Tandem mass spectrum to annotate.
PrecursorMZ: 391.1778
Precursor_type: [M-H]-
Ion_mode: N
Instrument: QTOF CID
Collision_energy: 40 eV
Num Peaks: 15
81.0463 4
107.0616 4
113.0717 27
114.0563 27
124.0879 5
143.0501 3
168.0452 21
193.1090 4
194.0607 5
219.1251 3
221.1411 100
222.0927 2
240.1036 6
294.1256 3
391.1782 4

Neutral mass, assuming [M-H]-: 391.1778 + 1.0073 = 392.1851 Da.
92 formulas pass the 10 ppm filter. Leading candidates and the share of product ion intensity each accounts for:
C22H24N4O3 +0.6 ppm, 100%
C15H24N10OS -1.1 ppm, 100%
C12H22F2N10O3 +1.6 ppm, 100%
C19H25FN4O4 -2.3 ppm, 100%
C17H25ClN8O +2.8 ppm, 100%
Equal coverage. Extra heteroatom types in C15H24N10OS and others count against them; C22H24N4O3 stands (+0.6 ppm, RDBE 13).
So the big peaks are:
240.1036 C15H14NO2-, loss of C7H9N3O
221.1411 C11H17N4O-, loss of C11H6O2
168.0452 C11H6NO-, loss of C11H17N3O2
124.0879 C6H10N3-, loss of C16H13NO3
113.0717 C5H9N2O-, loss of C17H14N2O2
Structural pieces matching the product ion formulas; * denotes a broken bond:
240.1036 *C1CCCN1C(=O)c1ccc2ccccc2c1O
221.1411 *N1CCCC1C(=O)NC(C)c1cnn(C)c1
124.0879 *NC(C)c1cnn(C)c1
113.0717 *NC(=O)C1CCCN1*
Our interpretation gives 1-(1-hydroxynaphthalene-2-carbonyl)-N-[1-(1-methyl-1H-pyrazol-4-yl)ethyl]pyrrolidine-2-carboxamide (C22H24N4O3): CC(NC(=O)C1CCCN1C(=O)c1ccc2ccccc2c1O)c1cnn(C)c1
